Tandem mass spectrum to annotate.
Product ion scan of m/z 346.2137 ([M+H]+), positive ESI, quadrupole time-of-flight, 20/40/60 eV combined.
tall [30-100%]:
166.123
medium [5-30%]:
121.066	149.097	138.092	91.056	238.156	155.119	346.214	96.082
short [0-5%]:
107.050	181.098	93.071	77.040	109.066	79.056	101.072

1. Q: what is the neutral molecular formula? C19H27N3O3
2. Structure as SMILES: Cc1ccc(OCC(C)NC(=O)NC(C)Cc2c(C)noc2C)cc1
3. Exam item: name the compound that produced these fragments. 3-[1-(3,5-dimethyl-1,2-oxazol-4-yl)propan-2-yl]-1-[1-(4-methylphenoxy)propan-2-yl]urea
